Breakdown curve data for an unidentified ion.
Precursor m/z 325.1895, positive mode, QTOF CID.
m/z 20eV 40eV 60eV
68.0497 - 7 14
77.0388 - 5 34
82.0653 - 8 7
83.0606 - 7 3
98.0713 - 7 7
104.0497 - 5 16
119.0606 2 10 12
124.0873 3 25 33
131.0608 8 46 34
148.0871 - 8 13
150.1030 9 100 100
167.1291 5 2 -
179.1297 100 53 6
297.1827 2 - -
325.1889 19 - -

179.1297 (C9H15N4+) rules the low-energy spectrum, and 150.1030 (C8H12N3+) rules the high-energy one.
- Determine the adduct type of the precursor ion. [M+H]+
- Peak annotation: 179.1297 C9H15N4+, 150.1030 C8H12N3+, 148.0871 C8H10N3+, 131.0608 C8H7N2+, 124.0873 C6H10N3+, 119.0606 C7H7N2+, 77.0388 C6H5+, 68.0497 C4H6N+
- State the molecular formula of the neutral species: C16H20N8
- Structure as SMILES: CCc1nc2n(n1)CC(NCc1nnnn1-c1ccccc1)CC2
